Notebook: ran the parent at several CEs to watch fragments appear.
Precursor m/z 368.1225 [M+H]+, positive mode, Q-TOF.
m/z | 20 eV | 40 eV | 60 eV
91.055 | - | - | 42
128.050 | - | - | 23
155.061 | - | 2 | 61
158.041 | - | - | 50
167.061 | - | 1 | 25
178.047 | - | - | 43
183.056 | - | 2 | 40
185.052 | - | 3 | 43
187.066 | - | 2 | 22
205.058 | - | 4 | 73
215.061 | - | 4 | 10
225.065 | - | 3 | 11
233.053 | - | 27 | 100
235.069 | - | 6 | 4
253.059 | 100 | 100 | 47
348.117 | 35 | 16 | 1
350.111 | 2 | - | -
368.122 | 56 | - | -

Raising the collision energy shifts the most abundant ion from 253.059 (C12H8F3N2O+) to 233.053 (C12H7F2N2O+).
{"fragments": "348.117 C17H16F2N3O3+; 253.059 C12H8F3N2O+; 233.053 C12H7F2N2O+; 205.058 C11H7F2N2+; 187.066 C11H8FN2+; 167.061 C11H7N2+", "formula": "C17H16F3N3O3", "smiles": "Cc1ccccc1-n1ncc(C(=O)N2CCC(C(=O)O)C2)c1C(F)(F)F", "name": "1-[1-(2-methylphenyl)-5-(trifluoromethyl)-1H-pyrazole-4-carbonyl]pyrrolidine-3-carboxylic acid"}
